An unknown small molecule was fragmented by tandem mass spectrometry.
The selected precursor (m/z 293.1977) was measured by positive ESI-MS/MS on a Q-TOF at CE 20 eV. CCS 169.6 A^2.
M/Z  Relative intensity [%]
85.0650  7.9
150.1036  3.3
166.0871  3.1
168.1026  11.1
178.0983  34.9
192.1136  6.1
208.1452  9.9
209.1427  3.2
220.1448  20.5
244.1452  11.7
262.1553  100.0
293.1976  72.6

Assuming [M+H]+, what neutral mass results? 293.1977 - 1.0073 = 292.1904 Da.
We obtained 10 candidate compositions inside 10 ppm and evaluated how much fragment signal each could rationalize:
C15H24N4O2 +1.7 ppm, 94%
C13H29N2O3P -4.0 ppm, 93%
C10H25ClN8 +4.6 ppm, 93%
Fragments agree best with C15H24N4O2, which has 6 rings plus double bonds and a +1.7 ppm error.
Product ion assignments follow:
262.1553 C14H20N3O2+, loss of methylamine (CH5N)
244.1452 C14H18N3O+, loss of CH7NO
220.1448 C12H18N3O+, loss of C3H7NO
208.1452 C11H18N3O+, loss of C4H7NO
178.0983 C9H12N3O+, loss of C6H13NO
168.1026 C9H14NO2+, loss of C6H11N3
85.0650 C5H9O+, loss of C10H16N4O
Likely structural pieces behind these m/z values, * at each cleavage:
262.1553 *C(=O)CCC(NC1CCCOC1)C(*)c1ccnn1C
220.1448 *CC(NC1CCCOC1)C(*)c1ccnn1C
208.1452 *C(NC1CCCOC1)C(*)c1ccnn1C
168.1026 *C(=O)CCC(*)NC1CCCOC1
The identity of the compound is CN1C(=O)CCC(NC2CCCOC2)C1c1ccnn1C, formula C15H24N4O2.
